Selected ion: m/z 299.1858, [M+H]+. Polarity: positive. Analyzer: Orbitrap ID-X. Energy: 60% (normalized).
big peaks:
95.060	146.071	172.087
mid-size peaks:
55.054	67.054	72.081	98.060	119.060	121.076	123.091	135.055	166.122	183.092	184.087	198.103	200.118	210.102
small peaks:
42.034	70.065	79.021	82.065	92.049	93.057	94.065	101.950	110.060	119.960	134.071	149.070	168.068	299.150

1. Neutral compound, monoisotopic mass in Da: 298.1794
2. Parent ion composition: C17H23N4O+
3. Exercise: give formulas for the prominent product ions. 200.118 C12H14N3+, 183.092 C12H11N2+, 172.087 C10H10N3+, 146.071 C8H8N3+, 123.091 C7H11N2+, 95.060 C5H7N2+, 72.081 C4H10N+, 55.054 C4H7+
4. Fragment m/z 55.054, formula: C4H7+
5. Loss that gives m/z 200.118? C5H9NO
6. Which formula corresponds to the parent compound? C17H22N4O
7. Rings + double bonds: 9
8. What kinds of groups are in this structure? amide, aniline nitrogen, nitrile, pyridine, piperidine, pyrrolidine
9. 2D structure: Cc1ccc(C#N)c(N2CCC(C(=O)N3CCCC3)CC2)n1
